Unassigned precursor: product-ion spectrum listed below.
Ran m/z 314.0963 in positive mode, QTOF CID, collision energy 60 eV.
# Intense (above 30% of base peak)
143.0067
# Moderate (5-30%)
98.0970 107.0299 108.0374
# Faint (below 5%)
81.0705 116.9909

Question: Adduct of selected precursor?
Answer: [M+H]+
Question: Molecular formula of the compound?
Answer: C15H17ClFNO3
Question: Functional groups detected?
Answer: carboxylic acid, amide, benzene ring, piperidine, aryl fluoride, aryl chloride
Question: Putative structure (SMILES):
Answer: c1(CC(=O)N2CC(C(=O)O)CCC2C)c(F)cccc1Cl
